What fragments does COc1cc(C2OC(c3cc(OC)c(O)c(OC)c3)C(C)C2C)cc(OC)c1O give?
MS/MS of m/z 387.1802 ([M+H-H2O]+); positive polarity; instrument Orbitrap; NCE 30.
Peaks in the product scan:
107.049 = 12 (C7H7O+)
137.060 = 6 (C8H9O2+)
145.101 = 17 (C11H13+)
155.086 = 3 (C12H11+)
158.073 = 6 (C11H10O+)
167.071 = 76 (C9H11O3+)
173.097 = 53 (C12H13O+)
181.086 = 100 (C10H13O3+)
195.102 = 11 (C11H15O3+)
201.091 = 100 (C13H13O2+)
233.118 = 30 (C14H17O3+)
